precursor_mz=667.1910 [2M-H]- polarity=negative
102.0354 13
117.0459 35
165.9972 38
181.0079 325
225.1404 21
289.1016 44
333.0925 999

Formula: C16H18N2O4S
Fragments: 289.1016 C15H17N2O2S-, 181.0079 C7H5N2O2S-, 165.9972 C7H4NO2S-
Rdbe: 9
Smiles: N#Cc1ccccc1S(=O)(=O)N1CCC(C2(C(=O)O)CC2)CC1
Name: 1-[1-(2-cyanobenzenesulfonyl)piperidin-4-yl]cyclopropane-1-carboxylic acid
Instrument: Bruker timsTOF Pro 2
Collision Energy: stepped 20/40/60 eV
Ccs: 239.5
